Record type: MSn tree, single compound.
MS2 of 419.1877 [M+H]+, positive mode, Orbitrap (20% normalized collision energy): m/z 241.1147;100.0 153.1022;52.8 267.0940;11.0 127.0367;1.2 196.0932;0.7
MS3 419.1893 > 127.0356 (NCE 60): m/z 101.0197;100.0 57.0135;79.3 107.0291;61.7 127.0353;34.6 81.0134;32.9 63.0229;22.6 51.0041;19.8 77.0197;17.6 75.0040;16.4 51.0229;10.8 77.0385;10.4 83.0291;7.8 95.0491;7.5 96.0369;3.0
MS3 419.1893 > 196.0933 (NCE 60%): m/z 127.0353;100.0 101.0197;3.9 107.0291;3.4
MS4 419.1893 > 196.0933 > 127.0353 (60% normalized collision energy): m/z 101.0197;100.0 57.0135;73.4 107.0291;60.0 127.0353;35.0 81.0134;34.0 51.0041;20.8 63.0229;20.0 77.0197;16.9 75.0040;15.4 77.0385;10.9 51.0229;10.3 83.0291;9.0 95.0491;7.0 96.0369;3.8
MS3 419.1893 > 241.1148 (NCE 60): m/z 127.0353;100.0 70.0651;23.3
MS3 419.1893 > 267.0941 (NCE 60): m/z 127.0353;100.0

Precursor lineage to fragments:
C21H25F2N4O3+ -(C14H20N4O3)-> C7H5F2+
C21H25F2N4O3+ -(C10H13N3O3)-> C11H12F2N+ -(C4H7N)-> C7H5F2+
C21H25F2N4O3+ -(C9H10N2O2)-> C12H15F2N2O+
C21H25F2N4O3+ -(C8H12N2O)-> C13H13F2N2O2+
1. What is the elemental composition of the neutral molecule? C21H24F2N4O3
2. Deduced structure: c1(CN2CCCC(NC(=O)NCc3noc4c3CCCC4)C2=O)ccc(F)cc1F
